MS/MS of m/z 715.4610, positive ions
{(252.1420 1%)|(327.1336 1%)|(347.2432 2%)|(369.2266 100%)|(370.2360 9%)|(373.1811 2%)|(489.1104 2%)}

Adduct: [2M+Na]+
Neutral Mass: 346.2369
Formula: C19H30N4O2
Fragments: 369.2266 C19H30N4NaO2+
Instrument: Bruker timsTOF Pro 2
Collision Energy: stepped 20/40/60 eV
Ccs: 263.4
